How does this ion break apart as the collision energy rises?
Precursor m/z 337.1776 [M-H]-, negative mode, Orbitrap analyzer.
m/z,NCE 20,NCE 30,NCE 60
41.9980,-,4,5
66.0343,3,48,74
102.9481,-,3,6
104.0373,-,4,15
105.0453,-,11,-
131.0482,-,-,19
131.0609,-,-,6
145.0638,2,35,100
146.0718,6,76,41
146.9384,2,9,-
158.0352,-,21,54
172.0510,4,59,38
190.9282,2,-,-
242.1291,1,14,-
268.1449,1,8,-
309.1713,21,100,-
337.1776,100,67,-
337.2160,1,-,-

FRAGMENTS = 105.0453 C6H5N2-, 104.0373 C6H4N2-, 66.0343 C4H4N-
FORMULA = C18H22N6O
SMILES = Cc1nnnn1-c1cccc(NC(=O)C(CC(C)C)n2cccc2)c1
